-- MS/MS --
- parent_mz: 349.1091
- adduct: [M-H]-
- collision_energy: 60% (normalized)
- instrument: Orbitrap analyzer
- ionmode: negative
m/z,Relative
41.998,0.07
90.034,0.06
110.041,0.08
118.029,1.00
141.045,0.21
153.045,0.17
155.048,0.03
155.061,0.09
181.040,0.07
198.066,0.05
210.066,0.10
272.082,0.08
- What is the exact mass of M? 350.1179
- Peak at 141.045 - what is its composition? C9H5N2-
- Which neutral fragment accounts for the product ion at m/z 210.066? C7H6FNO
- Molecular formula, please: C19H15FN4O2
- Putative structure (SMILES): Cc1nnc(-c2ccc3ccn(CC(=O)Nc4ccccc4F)c3c2)o1
